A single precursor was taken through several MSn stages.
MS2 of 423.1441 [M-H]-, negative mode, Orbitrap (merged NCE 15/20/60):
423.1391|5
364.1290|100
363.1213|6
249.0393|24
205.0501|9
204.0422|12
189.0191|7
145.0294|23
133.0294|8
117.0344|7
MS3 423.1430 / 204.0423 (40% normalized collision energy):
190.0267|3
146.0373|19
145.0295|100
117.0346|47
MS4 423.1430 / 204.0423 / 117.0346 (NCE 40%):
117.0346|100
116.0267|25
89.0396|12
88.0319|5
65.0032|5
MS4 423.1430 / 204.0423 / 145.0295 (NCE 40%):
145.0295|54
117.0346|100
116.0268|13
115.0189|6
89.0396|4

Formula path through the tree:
C24H23O7-, minus C13H15O3 gives C11H8O4-, minus C3H3O3 gives C8H5O-
C24H23O7-, minus C13H15O3 gives C11H8O4-, minus C2H3O2 gives C9H5O2-
- Give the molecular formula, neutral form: C24H24O7
- Molecular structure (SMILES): c1cc(O)ccc1C1=C(O)C(=O)OC1(Cc1ccc(O)c(CC=C(C)C)c1)C(=O)OC
- Exam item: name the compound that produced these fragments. butyrolactone i
- Where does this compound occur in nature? Aspergillus terreus, Aspergillus flavipes
